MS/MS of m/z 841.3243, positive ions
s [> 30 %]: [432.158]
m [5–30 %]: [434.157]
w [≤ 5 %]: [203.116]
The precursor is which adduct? [2M+Na]+. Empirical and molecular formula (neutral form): C19H27N3O5S. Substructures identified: amide, methoxy, sulfonamide, benzene ring, piperidine, pyrrolidine. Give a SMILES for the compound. COc1ccc(S(=O)(=O)N2CCCCC2C(=O)N2CCCC2)cc1NC(C)=O. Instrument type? Bruker timsTOF Pro 2. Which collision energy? 60 eV. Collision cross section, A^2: 282.5.
